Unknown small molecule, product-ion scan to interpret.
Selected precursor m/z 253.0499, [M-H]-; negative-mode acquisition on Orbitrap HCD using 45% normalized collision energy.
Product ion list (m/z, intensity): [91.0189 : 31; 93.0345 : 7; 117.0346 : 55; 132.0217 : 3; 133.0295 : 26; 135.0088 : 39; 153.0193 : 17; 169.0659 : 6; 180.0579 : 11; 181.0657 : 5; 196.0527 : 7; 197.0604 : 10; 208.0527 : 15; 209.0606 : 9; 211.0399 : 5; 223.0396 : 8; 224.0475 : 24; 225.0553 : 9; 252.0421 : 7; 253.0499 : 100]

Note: [M-H]- assumed; M = 253.0499 + 1.0073 = 254.0572 Da.
Candidate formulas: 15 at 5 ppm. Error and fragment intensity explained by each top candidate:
C10H11ClN4O2 +0.5 ppm, 73%
C13H12F2OS -2.0 ppm, 76%
C15H10O4 -2.9 ppm, 100%
C6H12FN4O4P -3.3 ppm, 100%
C7H12ClFN4O3 -4.0 ppm, 76%
Result: C15H10O4 (-2.9 ppm, RDBE 11). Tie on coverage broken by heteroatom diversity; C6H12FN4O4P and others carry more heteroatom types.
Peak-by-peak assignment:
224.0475 C14H8O3-, loss of CHO
208.0527 C14H8O2-, loss of CHO2
180.0579 C13H8O-, loss of C2HO3
135.0088 C7H3O3-, loss of C8H6O
133.0295 C8H5O2-, loss of C7H4O2
117.0346 C8H5O-, loss of C7H4O3
91.0189 C6H3O-, loss of C9H6O3
Likely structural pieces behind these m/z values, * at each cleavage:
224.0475 *C(=Cc1ccc(O)cc1)Oc1cc(O)ccc1*
135.0088 *Oc1cc(O)ccc1C(*)=O
133.0295 *OC(*)=Cc1ccc(O)cc1
117.0346 *C(*)=Cc1ccc(O)cc1
From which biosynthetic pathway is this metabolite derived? Shikimates and Phenylpropanoids; Flavonoids
Identification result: Hispidol (C15H10O4) with SMILES O=C1C(=Cc2ccc(O)cc2)Oc2cc(O)ccc21.
